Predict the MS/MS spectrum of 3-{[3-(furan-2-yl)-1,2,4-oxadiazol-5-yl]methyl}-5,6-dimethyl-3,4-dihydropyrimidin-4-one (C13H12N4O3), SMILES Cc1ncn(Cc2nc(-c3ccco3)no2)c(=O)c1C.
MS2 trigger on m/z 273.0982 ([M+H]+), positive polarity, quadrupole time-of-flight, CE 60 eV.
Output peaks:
125.0726 41 C6H9N2O+
121.0405 21 C6H5N2O+
111.0683 297
110.0606 999
109.0765 227 C6H9N2+
108.0323 73 C5H4N2O+
98.0603 62
96.0451 261
95.0612 69 C5H7N2+
94.0411 44
94.0295 24 C5H4NO+
93.0465 30 C5H5N2+
83.0256 31 C3H3N2O+
82.0668 55
70.0664 40
68.0508 40
67.0432 23
